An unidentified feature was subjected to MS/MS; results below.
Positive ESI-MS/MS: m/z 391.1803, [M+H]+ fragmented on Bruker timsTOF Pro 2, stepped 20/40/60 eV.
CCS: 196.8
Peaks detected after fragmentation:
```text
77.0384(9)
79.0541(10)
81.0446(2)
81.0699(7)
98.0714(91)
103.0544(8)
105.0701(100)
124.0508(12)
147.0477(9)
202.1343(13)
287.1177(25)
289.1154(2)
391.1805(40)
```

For [M+H]+ the neutral molecule weighs 391.1803 - 1.0073 = 390.1730.
Q: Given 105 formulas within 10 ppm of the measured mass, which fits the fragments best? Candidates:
C17H20F2N8O +0.5 ppm, 100%
C19H26N4O3S +1.2 ppm, 100%
C20H19FN8 +3.5 ppm, 100%
Tie-break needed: C19H26N4O3S = C20H19FN8 on fragment coverage. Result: C19H26N4O3S (+1.2 ppm, RDBE 9).
The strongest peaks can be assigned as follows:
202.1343 C12H16N3+, loss of C7H11NO3S
147.0477 C6H11O2S+, loss of C13H16N4O
124.0508 C5H6N3O+, loss of C14H21NO2S
105.0701 C8H9+, loss of C11H18N4O3S
103.0544 C8H7+, loss of C11H20N4O3S
98.0714 C4H8N3+, loss of C15H19NO3S
81.0699 C6H9+, loss of C13H18N4O3S
79.0541 C6H7+, loss of C13H20N4O3S
77.0384 C6H5+, loss of C13H22N4O3S; phenyl
Substructure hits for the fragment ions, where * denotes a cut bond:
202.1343 *Nc1nn(C(C)c2ccccc2)cc1C
147.0477 *CC1CCS(=O)(=O)CC1
124.0508 *C(=O)Nc1nn(*)cc1C
105.0701 *C(C)c1ccccc1
Conclusion: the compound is Cc1cn(C(C)c2ccccc2)nc1NC(=O)NCC1CCS(=O)(=O)CC1, formula C19H26N4O3S.
